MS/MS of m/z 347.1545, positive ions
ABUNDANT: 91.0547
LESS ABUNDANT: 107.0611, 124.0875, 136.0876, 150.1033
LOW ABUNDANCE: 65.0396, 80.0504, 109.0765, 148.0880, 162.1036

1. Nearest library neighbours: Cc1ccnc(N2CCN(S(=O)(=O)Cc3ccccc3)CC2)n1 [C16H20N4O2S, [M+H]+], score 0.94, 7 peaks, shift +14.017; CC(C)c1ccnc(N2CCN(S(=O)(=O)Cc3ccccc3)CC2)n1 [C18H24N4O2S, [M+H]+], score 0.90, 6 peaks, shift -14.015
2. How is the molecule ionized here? [M+H]+
3. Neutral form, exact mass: 346.1463
4. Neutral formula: C17H22N4O2S
5. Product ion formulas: 150.1033 C8H12N3+; 124.0875 C6H10N3+; 91.0547 C7H7+
6. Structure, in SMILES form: Cc1cnc(N2CCN(S(=O)(=O)Cc3ccccc3)CC2)nc1C
7. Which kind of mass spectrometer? Bruker timsTOF Pro 2
8. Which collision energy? 60 eV
9. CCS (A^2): 177.0
